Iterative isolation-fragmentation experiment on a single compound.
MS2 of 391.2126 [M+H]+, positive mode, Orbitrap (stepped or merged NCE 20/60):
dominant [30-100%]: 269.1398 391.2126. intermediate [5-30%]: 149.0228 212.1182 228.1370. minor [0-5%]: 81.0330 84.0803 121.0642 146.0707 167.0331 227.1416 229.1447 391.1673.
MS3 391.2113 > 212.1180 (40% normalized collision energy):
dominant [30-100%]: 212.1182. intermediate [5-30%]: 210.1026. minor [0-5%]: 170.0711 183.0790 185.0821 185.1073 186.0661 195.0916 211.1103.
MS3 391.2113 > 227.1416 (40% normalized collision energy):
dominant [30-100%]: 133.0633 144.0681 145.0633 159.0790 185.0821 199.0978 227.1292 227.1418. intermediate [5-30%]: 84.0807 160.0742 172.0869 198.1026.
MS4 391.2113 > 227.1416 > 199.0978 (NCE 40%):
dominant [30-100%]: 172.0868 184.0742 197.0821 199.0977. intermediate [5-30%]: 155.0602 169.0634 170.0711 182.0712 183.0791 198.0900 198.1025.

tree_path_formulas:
C23H27N4O2+ -(C10H13NO2)-> C13H14N3+
{"formula": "C23H26N4O2", "smiles": "COc1ccc(CCC(=O)Nc2ccc3ncnc(N4CCCCC4)c3c2)cc1", "name": "3-(4-METHOXYPHENYL)-N-[4-(PIPERIDIN-1-YL)QUINAZOLIN-6-YL]PROPANAMIDE"}
